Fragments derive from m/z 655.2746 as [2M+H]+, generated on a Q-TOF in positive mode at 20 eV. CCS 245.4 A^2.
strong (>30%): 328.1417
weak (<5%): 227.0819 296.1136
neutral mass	327.1331
formula	C16H17N5O3
precursor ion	C32H35N10O6+
rdbe	11
name	methyl 1-methyl-3-[2-(1H-1,2,4-triazol-1-yl)propanamido]-1H-indole-2-carboxylate
smiles	COC(=O)c1c(NC(=O)C(C)n2cncn2)c2ccccc2n1C
